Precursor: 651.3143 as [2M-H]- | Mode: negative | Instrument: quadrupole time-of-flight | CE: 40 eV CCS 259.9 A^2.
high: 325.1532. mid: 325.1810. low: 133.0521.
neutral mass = 326.1604
formula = C15H18N8O
fragments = 325.1532 C15H17N8O-, 133.0521 C6H5N4-
rdbe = 11
smiles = CCc1nc2n(n1)CCCC2NC(=O)Nc1ccc2[nH]nnc2c1
